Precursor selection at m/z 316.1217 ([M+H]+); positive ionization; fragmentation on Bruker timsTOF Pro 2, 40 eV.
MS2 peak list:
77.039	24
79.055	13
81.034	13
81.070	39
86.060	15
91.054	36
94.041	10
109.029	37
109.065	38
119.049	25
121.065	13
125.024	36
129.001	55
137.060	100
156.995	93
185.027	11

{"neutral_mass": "315.1140", "candidate_formulas": "C14H21NO5S (+1.2 ppm), C15H23ClNO2P (-3.4 ppm), C16H23Cl2NO (-4.0 ppm), C11H19F2NO7 (+4.6 ppm), C18H13N5O (+7.7 ppm); 43 CHNOPSFCl formulas within 10 ppm", "formula": "C14H21NO5S", "fragments": "137.060 C8H9O2+; 119.049 C8H7O+; 109.065 C7H9O+; 91.054 C7H7+; 77.039 C6H5+", "groups": "sulfonamide; benzene ring; morpholine", "smiles": "CCOc1ccc(OCC)c(S(=O)(=O)N2CCOCC2)c1"}
